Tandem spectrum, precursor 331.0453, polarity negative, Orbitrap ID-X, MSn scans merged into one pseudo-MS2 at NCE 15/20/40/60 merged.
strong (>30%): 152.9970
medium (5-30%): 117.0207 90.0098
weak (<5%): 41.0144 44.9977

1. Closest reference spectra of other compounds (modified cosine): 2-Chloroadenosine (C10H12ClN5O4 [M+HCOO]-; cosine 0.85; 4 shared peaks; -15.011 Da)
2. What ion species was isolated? [M+HCOO]-
3. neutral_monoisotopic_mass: 286.0469
4. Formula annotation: C10H11ClN4O4
5. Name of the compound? 6-Chloropurine riboside
6. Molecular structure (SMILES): OCC1OC(n2cnc3c(Cl)ncnc32)C(O)C1O
